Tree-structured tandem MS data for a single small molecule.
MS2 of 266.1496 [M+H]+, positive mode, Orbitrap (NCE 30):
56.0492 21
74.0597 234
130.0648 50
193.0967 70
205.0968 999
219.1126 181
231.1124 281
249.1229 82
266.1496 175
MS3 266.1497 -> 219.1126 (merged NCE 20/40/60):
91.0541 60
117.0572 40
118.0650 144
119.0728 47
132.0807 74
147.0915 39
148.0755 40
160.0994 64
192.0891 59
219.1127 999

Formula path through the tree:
C13H20N3O3+ -(CH5NO)-> C12H15N2O2+
Give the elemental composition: C13H19N3O3
Identify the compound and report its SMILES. NCC(O)CNc1ccc(N2CCOCC2=O)cc1
